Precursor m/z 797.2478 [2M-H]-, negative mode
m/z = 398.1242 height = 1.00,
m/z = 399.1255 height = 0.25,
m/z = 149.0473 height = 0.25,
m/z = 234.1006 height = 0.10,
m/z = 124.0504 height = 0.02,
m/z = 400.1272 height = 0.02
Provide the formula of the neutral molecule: C17H17N7O5. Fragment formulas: 234.1006 C10H12N5O2-; 149.0473 C6H5N4O-. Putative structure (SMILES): Cn1cc(-c2nc(C3COCCN3C(=O)Nc3cccc([N+](=O)[O-])c3)no2)cn1. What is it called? 3-[5-(1-methyl-1H-pyrazol-4-yl)-1,2,4-oxadiazol-3-yl]-N-(3-nitrophenyl)morpholine-4-carboxamide. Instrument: Bruker timsTOF Pro 2. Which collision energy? 40 eV. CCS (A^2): 261.2.
